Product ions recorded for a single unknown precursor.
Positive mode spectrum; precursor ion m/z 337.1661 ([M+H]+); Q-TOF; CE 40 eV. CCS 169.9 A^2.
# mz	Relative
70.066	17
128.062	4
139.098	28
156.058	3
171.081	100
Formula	C19H20N4O2
Smiles	COc1ccc2cccc(CC(=O)N3CCC(n4cncn4)C3)c2c1
